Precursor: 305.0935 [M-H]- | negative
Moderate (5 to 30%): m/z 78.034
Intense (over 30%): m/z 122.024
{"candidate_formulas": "C10H16ClFN6O2 (+0.2 ppm), C18H14N2O3 (+1.1 ppm), C13H17F3N2OS (-1.9 ppm), C10H18N4O5S (+3.2 ppm), C9H20ClFN2O6 (+4.5 ppm); 26 CHNOPSFCl formulas within 5 ppm", "formula": "C18H14N2O3", "smiles": "O=C(COC(=O)c1cccnc1)Nc1ccc2ccccc2c1", "name": "2-(naphthalen-2-ylamino)-2-oxoethyl pyridine-3-carboxylate", "instrument": "Orbitrap ID-X", "collision_energy": "NCE 60"}
